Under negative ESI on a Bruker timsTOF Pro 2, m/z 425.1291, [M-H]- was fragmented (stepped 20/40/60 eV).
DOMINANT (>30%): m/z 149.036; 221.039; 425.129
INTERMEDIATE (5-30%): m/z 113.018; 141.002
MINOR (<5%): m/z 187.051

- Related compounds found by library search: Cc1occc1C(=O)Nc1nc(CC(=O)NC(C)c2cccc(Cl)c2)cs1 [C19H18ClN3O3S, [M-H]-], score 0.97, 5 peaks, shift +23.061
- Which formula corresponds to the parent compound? C21H22N4O4S
- What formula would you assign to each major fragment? 113.018 C4H5N2S-
- Molecular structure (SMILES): Cc1occc1C(=O)Nc1nc(CC(=O)NCc2ccc(C(=O)N(C)C)cc2)cs1
